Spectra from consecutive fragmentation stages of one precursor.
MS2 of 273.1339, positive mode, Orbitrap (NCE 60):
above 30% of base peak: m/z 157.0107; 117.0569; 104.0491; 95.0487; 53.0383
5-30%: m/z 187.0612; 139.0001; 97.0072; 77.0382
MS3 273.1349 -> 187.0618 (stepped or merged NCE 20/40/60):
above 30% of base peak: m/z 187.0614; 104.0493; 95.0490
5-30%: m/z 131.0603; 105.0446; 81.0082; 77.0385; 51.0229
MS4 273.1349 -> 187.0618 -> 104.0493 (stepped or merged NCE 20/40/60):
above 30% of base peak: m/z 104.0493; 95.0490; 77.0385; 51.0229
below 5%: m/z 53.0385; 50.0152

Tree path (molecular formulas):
C14H17N4O2+ -(C5H10O)-> C9H7N4O+
{"adduct": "[M+H]+", "formula": "C14H16N4O2", "smiles": "COC(C(=O)Nc1cn(-c2ccccc2)nn1)C1CC1"}
